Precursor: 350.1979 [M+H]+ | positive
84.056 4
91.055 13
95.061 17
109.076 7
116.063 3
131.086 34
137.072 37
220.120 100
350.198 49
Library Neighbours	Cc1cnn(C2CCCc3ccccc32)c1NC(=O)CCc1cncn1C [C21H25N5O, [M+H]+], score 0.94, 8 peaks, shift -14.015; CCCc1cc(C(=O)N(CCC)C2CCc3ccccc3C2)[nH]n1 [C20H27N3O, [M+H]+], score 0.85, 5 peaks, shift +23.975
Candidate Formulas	C20H23N5O (+1.0 ppm), C12H27F4N5S (-4.9 ppm), C9H25F2N7O5 (+6.0 ppm), C12H24FN7O4 (+9.3 ppm); 31 CHNOPSFCl formulas within 10 ppm
Formula	C20H23N5O
Diagnostic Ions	91.055 = benzyl/tropylium
Smiles	c12ccccc1C(n1nccc1NC(=O)CCc1cncn1C)CCC2
Instrument	Bruker timsTOF Pro 2
Collision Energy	stepped 20/40/60 eV
Ccs	181.7
